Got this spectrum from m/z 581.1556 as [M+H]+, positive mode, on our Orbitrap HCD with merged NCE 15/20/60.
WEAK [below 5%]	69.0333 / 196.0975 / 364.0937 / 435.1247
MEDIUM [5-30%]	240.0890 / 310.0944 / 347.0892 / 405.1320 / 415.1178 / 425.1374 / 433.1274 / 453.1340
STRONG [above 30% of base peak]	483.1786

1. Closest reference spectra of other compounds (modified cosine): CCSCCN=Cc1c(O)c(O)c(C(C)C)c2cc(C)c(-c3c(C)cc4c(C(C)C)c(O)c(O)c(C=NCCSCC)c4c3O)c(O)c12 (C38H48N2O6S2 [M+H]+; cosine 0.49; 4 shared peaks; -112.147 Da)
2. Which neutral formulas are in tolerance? C23H26FN6O9P (+0.1 ppm), C19H31F2N2O14P (+0.4 ppm), C33H25FN2O5S (+2.6 ppm); 418 CHNOPSFCl formulas within 5 ppm
3. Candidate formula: C23H26FN6O9P
4. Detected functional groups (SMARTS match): lactam; methoxy; aniline nitrogen; phosphate; benzene ring; pyridine; pyrimidine
5. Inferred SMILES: COc1cc(Nc2ncc(F)c(Nc3ccc4c(n3)N(COP(=O)(O)O)C(=O)C(C)(C)O4)n2)cc(OC)c1OC
6. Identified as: Fostamatinib
